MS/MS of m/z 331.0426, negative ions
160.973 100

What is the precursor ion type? [M-H]-. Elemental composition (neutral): C12H16N2O5S2. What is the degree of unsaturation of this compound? 6. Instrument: Orbitrap ID-X. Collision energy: NCE 20.
